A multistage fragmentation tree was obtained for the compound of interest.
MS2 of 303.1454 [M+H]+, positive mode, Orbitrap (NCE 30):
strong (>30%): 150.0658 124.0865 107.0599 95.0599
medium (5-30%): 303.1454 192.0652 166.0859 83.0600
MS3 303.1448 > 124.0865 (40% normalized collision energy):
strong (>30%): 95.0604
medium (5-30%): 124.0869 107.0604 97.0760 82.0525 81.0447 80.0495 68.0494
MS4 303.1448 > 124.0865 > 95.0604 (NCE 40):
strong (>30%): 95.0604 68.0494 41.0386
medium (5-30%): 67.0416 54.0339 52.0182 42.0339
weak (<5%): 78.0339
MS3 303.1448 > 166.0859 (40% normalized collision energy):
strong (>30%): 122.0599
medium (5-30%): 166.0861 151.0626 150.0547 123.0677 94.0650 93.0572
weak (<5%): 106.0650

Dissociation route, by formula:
C15H19N4O3+ -(C9H9NO3)-> C6H10N3+ -(CH3N)-> C5H7N2+
Which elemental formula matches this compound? C15H18N4O3
Output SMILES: COc1ccc(NC(=O)N2CCc3nc[nH]c3C2)cc1OC
Q: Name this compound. N-(3,4-DIMETHOXYPHENYL)-1H,4H,5H,6H,7H-IMIDAZO[4,5-C]PYRIDINE-5-CARBOXAMIDE
